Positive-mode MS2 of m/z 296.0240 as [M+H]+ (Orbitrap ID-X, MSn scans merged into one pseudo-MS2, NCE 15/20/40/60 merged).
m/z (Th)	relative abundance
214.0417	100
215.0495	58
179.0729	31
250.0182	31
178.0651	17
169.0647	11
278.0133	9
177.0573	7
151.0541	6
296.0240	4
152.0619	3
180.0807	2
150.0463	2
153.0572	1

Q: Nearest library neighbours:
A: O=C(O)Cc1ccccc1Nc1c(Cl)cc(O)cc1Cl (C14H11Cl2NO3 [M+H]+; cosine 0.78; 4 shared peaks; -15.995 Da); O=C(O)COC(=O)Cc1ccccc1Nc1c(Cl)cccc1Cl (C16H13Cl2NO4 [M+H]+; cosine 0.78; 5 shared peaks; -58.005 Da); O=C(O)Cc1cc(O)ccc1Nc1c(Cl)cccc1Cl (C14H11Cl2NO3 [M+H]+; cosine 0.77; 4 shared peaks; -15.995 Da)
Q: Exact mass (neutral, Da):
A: 295.0167
Q: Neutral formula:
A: C14H11Cl2NO2
Q: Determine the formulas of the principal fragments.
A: 278.0133 C14H10Cl2NO+, 250.0182 C13H10Cl2N+, 215.0495 C13H10ClN+, 214.0417 C13H9ClN+, 179.0729 C13H9N+, 178.0651 C13H8N+, 177.0573 C13H7N+
Q: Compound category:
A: Benzenoids > Benzene and substituted derivatives > Halobenzenes
Q: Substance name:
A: diclofenac
Q: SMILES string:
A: O=C(O)Cc1ccccc1Nc1c(Cl)cccc1Cl
